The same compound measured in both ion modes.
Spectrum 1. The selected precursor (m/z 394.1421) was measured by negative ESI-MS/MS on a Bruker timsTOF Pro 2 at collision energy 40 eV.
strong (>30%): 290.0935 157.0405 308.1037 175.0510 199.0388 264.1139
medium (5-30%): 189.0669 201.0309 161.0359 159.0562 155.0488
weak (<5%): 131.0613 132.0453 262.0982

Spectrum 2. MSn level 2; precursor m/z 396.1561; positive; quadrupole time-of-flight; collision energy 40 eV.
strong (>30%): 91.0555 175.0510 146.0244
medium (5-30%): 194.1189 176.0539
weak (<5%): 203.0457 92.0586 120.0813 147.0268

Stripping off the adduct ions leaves 395.1494 from 394.1421 as [M-H]-, 395.1488 from 396.1561 as [M+H]+.
{"formula": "C21H21N3O5", "fragments": "from the [M+H]+ precursor, 203.0457 C10H7N2O3+, 194.1189 C11H16NO2+, 175.0510 C9H7N2O2+, 146.0244 C8H4NO2+, 91.0555 C7H7+", "smiles": "COC(=O)CCN(Cc1ccccc1)C(=O)Cn1c(=O)[nH]c2ccccc2c1=O"}
